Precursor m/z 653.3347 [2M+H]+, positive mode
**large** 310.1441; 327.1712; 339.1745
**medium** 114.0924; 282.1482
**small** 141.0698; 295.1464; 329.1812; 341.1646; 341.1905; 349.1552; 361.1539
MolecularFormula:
C19H22N2O3
Identify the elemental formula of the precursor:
C38H45N4O6+
Annotated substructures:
amide, methoxy, benzene ring, pyrrolidine
Inferred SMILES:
COCC1(C(N)=O)CCCN1C(=O)Cc1cccc2ccccc12
MS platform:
Bruker timsTOF Pro 2
Which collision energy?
20/40/60 eV combined
Collision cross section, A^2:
244.0
